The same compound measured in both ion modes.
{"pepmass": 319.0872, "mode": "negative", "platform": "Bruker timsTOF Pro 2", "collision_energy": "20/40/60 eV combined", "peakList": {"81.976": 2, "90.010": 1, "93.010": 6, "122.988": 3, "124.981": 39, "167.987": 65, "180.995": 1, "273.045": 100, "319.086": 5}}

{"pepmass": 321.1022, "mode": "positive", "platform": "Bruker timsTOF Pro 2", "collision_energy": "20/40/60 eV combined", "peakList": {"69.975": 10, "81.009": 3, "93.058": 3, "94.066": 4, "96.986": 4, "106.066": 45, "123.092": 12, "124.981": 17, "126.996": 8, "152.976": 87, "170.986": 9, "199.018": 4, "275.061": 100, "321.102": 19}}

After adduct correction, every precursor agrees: 320.0945 from 319.0872 as [M-H]-; 320.0949 from 321.1022 as [M+H]+.
1. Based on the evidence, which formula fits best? C14H16N4O3S
2. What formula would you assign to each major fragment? from the [M-H]- precursor, 273.045 C12H9N4O2S-; 167.987 C5H2N3O2S-; 124.981 C4HN2OS-
3. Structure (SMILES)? CCOC(=O)Nc1scnc1C(=O)NCCc1cccnc1
